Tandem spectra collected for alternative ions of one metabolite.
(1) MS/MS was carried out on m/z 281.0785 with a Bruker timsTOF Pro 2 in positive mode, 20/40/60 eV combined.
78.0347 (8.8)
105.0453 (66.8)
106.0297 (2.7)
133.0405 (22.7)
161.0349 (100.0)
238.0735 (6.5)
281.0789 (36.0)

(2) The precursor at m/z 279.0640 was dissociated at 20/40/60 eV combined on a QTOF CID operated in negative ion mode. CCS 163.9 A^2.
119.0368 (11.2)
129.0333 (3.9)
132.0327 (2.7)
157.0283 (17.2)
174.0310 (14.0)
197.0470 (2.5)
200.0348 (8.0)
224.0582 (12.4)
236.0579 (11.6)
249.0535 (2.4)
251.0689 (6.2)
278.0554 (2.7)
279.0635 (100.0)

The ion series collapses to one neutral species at 280.0712 from 281.0785 as [M+H]+; 280.0713 from 279.0640 as [M-H]-.
Question: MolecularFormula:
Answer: C13H8N6O2
Question: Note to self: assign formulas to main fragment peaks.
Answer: from the [M+H]+ precursor, 133.0405 C7H5N2O+; 105.0453 C6H5N2+
Question: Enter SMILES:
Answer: O=c1[nH]c2cccc(-c3nc(-c4cnccn4)no3)c2[nH]1
